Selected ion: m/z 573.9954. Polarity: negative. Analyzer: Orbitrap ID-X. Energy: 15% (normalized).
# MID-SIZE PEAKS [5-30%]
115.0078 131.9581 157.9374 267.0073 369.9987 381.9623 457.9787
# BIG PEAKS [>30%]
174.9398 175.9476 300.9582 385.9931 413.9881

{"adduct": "[M-H]-", "formula": "C17H17N7O8S4", "precursor_ion": "C17H16N7O8S4-", "class": "Lactams / Beta lactams", "groups": "carboxylic acid, amide, lactam, methoxy, thioether", "smiles": "COC1(NC(=O)C2SC(=C(C(N)=O)C(=O)O)S2)C(=O)N2C(C(=O)O)=C(CSc3nnnn3C)CSC21", "name": "cefotetan"}
